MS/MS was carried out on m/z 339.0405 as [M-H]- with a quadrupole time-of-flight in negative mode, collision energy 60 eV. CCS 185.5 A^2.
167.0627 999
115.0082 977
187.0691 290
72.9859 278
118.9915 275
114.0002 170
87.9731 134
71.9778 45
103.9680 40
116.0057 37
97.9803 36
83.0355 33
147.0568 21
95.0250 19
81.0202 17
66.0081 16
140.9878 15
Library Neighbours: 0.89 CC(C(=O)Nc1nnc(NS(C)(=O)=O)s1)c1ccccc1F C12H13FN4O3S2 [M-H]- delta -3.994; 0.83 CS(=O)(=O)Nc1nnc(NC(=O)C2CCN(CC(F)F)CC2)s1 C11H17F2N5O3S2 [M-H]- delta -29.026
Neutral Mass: 340.0475
Candidate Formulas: C10H6F2N8O4 (-0.7 ppm), C10H14F2N4O3S2 (+0.7 ppm), C12H15ClF6S (-2.8 ppm), C7H16Cl2F2N6OS (+7.7 ppm), C12H13ClN6O2S (-9.3 ppm); 129 CHNOPSFCl formulas within 10 ppm
Formula: C10H14F2N4O3S2
Fragments: 115.0082 C2H3N4S-; 97.9803 C2N3S-
Rdbe: 5
Smiles: CS(=O)(=O)Nc1nnc(NC(=O)C2CCCC(F)(F)C2)s1
Name: 3,3-difluoro-N-(5-methanesulfonamido-1,3,4-thiadiazol-2-yl)cyclohexane-1-carboxamide
